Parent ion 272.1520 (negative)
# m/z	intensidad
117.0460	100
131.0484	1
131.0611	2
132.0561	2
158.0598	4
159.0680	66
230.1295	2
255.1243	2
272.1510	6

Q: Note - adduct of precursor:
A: [M-H]-
Q: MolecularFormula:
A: C14H19N5O
Q: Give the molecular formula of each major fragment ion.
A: 159.0680 C8H7N4-; 117.0460 C7H5N2-
Q: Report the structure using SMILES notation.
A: CC(C)CC(N)C(=O)Nc1ccc(-n2cncn2)cc1
Q: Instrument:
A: Bruker timsTOF Pro 2
Q: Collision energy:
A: 40 eV
Q: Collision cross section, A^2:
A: 170.8
